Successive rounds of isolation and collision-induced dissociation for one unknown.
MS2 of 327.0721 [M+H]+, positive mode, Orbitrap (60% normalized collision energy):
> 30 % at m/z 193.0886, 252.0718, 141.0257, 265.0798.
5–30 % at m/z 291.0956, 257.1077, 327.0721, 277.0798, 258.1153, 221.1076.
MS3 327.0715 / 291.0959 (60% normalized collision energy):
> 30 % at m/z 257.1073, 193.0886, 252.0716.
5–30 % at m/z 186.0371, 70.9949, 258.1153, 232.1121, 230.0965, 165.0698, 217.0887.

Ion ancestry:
C18H16ClN2S+, minus ClH gives C18H15N2S+
Q: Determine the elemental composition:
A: C18H15ClN2S
Q: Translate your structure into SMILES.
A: ClC1CSc2nc(-c3ccccc3)c(-c3ccccc3)n2C1
Q: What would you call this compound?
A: 6-Chloro-2,3-diphenyl-6,7-dihydro-5H-imidazo[2,1-b][1,3]thiazine
